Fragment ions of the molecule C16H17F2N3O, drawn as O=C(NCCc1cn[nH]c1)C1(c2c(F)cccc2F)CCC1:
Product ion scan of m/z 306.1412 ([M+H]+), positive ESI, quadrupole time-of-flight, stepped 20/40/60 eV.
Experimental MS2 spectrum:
Peak: 306.142 / 19;
Peak: 167.067 / 100;
Peak: 153.052 / 3;
Peak: 147.061 / 2;
Peak: 139.036 / 11;
Peak: 127.036 / 79;
Peak: 119.030 / 4;
Peak: 112.088 / 3;
Peak: 95.061 / 17
CCS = 167.5
